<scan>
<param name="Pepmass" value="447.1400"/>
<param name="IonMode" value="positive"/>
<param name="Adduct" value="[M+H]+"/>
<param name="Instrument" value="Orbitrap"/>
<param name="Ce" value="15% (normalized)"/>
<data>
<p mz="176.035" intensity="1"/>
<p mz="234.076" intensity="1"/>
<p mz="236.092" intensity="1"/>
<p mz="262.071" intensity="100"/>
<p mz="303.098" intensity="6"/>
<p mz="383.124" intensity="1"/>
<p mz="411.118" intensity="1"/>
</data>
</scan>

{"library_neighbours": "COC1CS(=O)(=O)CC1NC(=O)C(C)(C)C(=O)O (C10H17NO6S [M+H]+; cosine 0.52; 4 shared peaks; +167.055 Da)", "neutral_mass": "446.1325", "formula": "C21H22N2O9", "precursor_ion": "C21H23N2O9+", "fragments": "303.098 C15H15N2O5+; 262.071 C13H12NO5+", "class": "Phenylpropanoids and polyketides > Coumarins and derivatives", "np_class": "Shikimates and Phenylpropanoids / Coumarins", "smiles": "COc1ccc2cc(N(C)C(=O)C3=NOC4C(O)C=CC(O)C4(O)C3)c(=O)oc2c1OC", "name": "trichodermamide C"}
